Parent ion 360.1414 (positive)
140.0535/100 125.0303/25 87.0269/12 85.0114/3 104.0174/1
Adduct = [M+H]+
Formula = C15H25N3O3S2
Fragments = 140.0535 C7H10NS+, 125.0303 C6H7NS+, 87.0269 C4H7S+, 85.0114 C4H5S+
Smiles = CCc1cnc(C(C)NC(=O)N2CCC(C)(C)S(=O)(=O)CC2)s1
Instrument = Bruker timsTOF Pro 2
Collision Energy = 60 eV
Ccs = 179.9
